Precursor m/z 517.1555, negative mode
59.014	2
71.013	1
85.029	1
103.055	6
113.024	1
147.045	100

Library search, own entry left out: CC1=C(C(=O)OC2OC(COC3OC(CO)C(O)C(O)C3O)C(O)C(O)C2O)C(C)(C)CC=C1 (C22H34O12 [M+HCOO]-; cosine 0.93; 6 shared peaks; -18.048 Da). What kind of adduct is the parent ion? [M+HCOO]-. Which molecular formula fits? C21H28O12. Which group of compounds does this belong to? Phenylpropanoids and polyketides > Cinnamic acids and derivatives > Cinnamic acid esters. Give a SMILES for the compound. O=C(C=Cc1ccccc1)OC1C(CO)OC(CO)(OC2OC(CO)C(O)C(O)C2O)C1O. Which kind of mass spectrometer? Orbitrap ID-X. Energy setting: NCE 60.
